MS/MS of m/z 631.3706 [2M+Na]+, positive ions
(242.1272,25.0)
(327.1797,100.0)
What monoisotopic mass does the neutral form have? 304.1899. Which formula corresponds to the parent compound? C16H24N4O2. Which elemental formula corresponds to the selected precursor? C32H48N8NaO4+. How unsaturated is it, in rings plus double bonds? 7. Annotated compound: N-(5-{bicyclo[2.2.1]heptan-2-yl}-1H-pyrazol-3-yl)-2-(morpholin-3-yl)acetamide. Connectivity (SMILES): O=C(CC1COCCN1)Nc1cc(C2CC3CCC2C3)[nH]n1. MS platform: Bruker timsTOF Pro 2. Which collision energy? 60 eV. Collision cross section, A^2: 271.1.
